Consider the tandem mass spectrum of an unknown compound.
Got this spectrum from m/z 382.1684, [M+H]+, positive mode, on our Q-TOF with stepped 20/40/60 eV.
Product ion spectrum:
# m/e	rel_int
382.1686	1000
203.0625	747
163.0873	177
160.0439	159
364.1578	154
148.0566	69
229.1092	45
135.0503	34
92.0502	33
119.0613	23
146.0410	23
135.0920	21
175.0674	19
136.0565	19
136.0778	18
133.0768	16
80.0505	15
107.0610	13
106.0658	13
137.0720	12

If [M+H]+ is correct, the neutral compound is 382.1684 - 1.0073 = 381.1611 Da.
formula_candidates=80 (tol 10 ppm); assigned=C20H20FN5O2; error=+2.7 ppm; rdbe=13
Diagnostic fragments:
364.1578 C20H19FN5O+, loss of water (H2O)
203.0625 C11H8FN2O+, loss of C9H13N3O
160.0439 C9H5FN2+, loss of C11H16N3O2
Product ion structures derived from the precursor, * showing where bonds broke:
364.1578 *CCN(CC*)c1ccc(NC(=O)c2ccn(-c3ccc(F)cc3C)n2)nc1
203.0625 *C(=O)c1ccn(-c2ccc(F)cc2C)n1
160.0439 *c1ccn(-c2ccc(F)cc2*)n1
This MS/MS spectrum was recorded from Cc1cc(F)ccc1-n1ccc(C(=O)Nc2ccc(N3CCOCC3)cn2)n1, which has the formula C20H20FN5O2.
